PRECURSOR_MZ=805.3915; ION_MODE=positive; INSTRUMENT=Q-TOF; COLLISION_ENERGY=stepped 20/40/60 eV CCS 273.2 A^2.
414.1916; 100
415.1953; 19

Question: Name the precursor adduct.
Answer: [2M+Na]+
Question: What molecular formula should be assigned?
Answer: C22H25N5O2
Question: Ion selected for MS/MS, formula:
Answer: C44H50N10NaO4+
